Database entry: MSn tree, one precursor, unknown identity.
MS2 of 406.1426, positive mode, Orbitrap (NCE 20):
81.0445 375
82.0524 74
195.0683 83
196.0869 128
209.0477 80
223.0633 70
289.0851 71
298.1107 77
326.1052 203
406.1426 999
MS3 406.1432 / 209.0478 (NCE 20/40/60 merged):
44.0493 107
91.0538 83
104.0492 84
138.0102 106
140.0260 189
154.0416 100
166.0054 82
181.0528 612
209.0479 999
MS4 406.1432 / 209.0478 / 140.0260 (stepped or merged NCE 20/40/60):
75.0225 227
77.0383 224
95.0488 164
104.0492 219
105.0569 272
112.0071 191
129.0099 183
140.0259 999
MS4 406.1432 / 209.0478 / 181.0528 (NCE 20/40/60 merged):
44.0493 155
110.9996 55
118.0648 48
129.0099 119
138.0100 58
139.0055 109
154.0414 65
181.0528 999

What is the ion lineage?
C22H21ClN5O+, minus C12H11N3 gives C10H10ClN2O+, minus C3H3NO gives C7H7ClN+
C22H21ClN5O+, minus C12H11N3 gives C10H10ClN2O+, minus CO gives C9H10ClN2+
Q: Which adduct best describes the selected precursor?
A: [M+H]+
Q: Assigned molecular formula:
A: C22H20ClN5O
Q: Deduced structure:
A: c1(Cl)cccc(N2CCN(Cc3cncn3Cc3ccc(C#N)cc3)CC2=O)c1
